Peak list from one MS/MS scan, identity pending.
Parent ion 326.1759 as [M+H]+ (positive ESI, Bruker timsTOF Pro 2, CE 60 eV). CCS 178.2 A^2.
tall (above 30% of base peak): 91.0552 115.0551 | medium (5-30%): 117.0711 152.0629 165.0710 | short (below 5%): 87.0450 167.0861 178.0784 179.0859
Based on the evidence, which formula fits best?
C20H23NO3
Q: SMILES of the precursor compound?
CC(NC(=O)C1COCCO1)C(c1ccccc1)c1ccccc1
